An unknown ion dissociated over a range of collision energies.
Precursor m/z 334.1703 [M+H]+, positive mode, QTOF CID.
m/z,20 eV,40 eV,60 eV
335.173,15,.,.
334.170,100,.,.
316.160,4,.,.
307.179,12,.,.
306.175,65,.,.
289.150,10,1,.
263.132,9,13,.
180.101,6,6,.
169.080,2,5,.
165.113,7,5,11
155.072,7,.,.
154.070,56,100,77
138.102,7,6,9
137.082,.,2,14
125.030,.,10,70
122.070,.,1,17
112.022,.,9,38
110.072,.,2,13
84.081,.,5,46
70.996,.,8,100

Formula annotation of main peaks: 306.175 C15H24N5S+; 165.113 C8H13N4+; 154.070 C8H12NS+; 137.082 C6H9N4+; 125.030 C6H7NS+; 122.070 C6H8N3+; 112.022 C5H6NS+; 110.072 C5H8N3+
What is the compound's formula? C16H23N5OS
Resolved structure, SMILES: CCCCc1nc(CN2CCN(c3cnn(C)c3)C(=O)C2)cs1
